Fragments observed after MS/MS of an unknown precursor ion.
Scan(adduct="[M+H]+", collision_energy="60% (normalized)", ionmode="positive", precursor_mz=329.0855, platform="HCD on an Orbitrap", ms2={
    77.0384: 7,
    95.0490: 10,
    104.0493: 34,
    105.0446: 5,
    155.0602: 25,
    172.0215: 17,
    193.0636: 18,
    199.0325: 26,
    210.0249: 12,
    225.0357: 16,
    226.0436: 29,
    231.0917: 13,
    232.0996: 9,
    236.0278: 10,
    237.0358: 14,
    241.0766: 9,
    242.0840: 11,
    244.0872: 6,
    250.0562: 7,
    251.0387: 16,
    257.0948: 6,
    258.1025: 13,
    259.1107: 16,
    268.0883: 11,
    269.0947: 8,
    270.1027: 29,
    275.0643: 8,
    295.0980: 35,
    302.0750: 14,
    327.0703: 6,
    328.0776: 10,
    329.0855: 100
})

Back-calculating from [M+H]+, 329.0855 - 1.0073 yields a neutral mass of 328.0782 Da.
Formula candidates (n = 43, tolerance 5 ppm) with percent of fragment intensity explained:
C19H12N4S -0.1 ppm, 95%
C9H10F2N10S +1.1 ppm, 95%
C8H17FN6O3S2 -1.6 ppm, 81%
C11H16N6O2S2 +1.9 ppm, 90%
C16H13FN4OS -3.6 ppm, 95%
Equal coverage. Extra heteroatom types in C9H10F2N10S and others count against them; C19H12N4S stands (-0.1 ppm, RDBE 16).
Sub-formulas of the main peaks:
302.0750 C18H12N3S+, loss of hydrogen cyanide (CHN)
251.0387 C13H7N4S+, loss of benzene (C6H6)
237.0358 C13H7N3S+, loss of C6H6N
226.0436 C12H8N3S+, loss of C7H5N
225.0357 C12H7N3S+, loss of C7H6N
Product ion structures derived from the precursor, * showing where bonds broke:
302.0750 *c1sc2nnc(-c3ccccc3)c(-c3ccccc3)c2c1N
Identified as N#Cc1sc2nnc(-c3ccccc3)c(-c3ccccc3)c2c1N (molecular formula C19H12N4S).
Alternative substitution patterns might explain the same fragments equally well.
